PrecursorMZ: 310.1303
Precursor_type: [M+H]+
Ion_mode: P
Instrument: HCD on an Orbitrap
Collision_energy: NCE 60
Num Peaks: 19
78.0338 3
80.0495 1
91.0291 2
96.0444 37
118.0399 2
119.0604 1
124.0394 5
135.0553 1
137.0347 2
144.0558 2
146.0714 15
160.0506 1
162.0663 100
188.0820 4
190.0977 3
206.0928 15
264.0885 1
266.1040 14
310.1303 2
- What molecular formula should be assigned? C16H15N5O2
- Substructure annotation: aniline nitrogen, pyridine, morpholine
- What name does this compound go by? 4-{4-[5-(PYRIDIN-2-YL)-1,2,4-OXADIAZOL-3-YL]PYRIDIN-2-YL}MORPHOLINE
- What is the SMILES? c1ccc(-c2nc(-c3ccnc(N4CCOCC4)c3)no2)nc1
